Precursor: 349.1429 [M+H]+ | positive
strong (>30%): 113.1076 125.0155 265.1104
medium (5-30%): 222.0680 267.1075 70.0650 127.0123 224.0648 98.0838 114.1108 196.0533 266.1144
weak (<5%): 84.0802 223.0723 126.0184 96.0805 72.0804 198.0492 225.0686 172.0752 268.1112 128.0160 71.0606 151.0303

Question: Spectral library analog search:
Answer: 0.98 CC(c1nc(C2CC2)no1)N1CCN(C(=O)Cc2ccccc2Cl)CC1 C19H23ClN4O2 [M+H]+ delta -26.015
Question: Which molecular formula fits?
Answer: C17H21ClN4O2
Question: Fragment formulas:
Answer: 265.1104 C14H18ClN2O+; 222.0680 C12H13ClNO+; 125.0155 C7H6Cl+; 113.1076 C6H13N2+; 70.0650 C4H8N+
Question: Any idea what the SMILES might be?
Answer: Cc1noc(C(C)N2CCN(C(=O)Cc3ccccc3Cl)CC2)n1
Question: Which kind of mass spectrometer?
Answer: Bruker timsTOF Pro 2
Question: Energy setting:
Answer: 40 eV
Question: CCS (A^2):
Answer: 181.6
